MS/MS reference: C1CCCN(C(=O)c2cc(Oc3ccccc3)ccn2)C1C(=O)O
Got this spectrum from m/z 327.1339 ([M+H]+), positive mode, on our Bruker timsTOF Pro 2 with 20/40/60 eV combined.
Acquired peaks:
m/z | Abund
84.081 | 173
115.055 | 365
156.023 | 59
170.061 | 1000
198.056 | 51
281.129 | 392
327.135 | 575
CCS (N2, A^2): 176.9
